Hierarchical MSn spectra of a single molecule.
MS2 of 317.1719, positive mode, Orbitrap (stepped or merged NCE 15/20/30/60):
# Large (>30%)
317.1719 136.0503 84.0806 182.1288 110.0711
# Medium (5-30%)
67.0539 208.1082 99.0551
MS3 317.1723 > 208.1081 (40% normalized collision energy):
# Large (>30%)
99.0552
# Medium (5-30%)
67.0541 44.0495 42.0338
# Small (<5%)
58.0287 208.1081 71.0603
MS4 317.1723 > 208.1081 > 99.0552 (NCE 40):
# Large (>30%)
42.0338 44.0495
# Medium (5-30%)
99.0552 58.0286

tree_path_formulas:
C15H21N6O2+ -(C5H7N3)-> C10H14N3O2+ -(C6H7NO)-> C4H7N2O+
- The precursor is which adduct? [M+H]+
- Formula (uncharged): C15H20N6O2
- SMILES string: n1cc(NC(=O)NC2CCCC2Oc2cnn(C)c2)cnc1C
- Identified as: rac-3-[(1R,2S)-2-[(1-methyl-1H-pyrazol-4-yl)oxy]cyclopentyl]-1-(2-methylpyrimidin-5-yl)urea
